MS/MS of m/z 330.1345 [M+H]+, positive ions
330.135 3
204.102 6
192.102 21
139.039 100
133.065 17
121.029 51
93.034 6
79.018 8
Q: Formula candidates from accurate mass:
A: C14H15F4N5 (+2.6 ppm), C18H19NO5 (+2.7 ppm), C10H23N3O7S (+4.7 ppm), C8H18ClF2N9O (-5.7 ppm); 44 CHNOPSFCl formulas within 10 ppm
Q: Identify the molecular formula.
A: C18H19NO5
Q: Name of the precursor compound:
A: 5-{[2-(2,3-dihydro-1-benzofuran-5-yl)-N-methylacetamido]methyl}-2-methylfuran-3-carboxylic acid
Q: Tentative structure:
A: Cc1oc(CN(C)C(=O)Cc2ccc3c(c2)CCO3)cc1C(=O)O
Q: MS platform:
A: Bruker timsTOF Pro 2
Q: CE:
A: 20/40/60 eV combined
Q: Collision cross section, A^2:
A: 184.0
